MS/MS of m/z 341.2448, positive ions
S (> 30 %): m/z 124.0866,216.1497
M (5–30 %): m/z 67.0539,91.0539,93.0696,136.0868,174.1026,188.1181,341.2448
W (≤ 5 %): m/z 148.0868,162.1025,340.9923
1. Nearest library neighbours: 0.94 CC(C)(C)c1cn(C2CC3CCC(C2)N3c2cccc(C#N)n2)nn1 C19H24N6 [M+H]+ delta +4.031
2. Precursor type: [M+H]+
3. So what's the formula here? C19H28N6
4. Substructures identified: piperidine, pyrrolidine, pyrimidine
5. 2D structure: Cc1cc(C)nc(N2C3CCC2CC(n2cc(C(C)(C)C)nn2)C3)n1
6. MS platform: Orbitrap ID-X
7. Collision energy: merged NCE 20/30/60
